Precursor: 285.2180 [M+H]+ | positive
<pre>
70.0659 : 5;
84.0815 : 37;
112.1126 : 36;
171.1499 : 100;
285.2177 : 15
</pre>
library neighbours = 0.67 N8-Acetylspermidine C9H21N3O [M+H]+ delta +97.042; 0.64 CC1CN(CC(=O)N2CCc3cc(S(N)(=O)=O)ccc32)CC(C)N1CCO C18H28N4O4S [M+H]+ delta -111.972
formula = C15H28N2O3
fragments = 171.1499 C9H19N2O+; 112.1126 C7H14N+; 84.0815 C5H10N+; 70.0659 C4H8N+
diagnostic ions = 84.0815 = tetrahydropyridinium (piperidine type)
rdbe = 3
smiles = CC(C)N1CCCC(N(C)C2(CO)CCOCC2)C1=O
instrument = Bruker timsTOF Pro 2
collision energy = 20/40/60 eV combined
ccs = 168.4
